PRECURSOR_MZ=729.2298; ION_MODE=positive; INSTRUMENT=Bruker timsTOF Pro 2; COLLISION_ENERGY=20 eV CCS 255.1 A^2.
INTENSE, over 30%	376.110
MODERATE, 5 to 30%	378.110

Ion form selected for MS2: [2M+Na]+. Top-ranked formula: C19H19N3O2S.
